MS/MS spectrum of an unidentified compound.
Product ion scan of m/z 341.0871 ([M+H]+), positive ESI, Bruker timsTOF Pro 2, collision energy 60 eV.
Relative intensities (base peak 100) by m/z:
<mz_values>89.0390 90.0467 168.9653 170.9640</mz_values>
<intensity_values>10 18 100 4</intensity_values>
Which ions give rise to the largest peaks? 168.9653 C7H6Br+, 90.0467 C7H6+, 89.0390 C7H5+. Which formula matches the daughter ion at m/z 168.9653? C7H6Br+. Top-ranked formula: C15H21BrN2O2. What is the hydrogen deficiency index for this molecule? 6. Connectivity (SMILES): CNC(=O)C1(COC)CCCN1Cc1cccc(Br)c1.
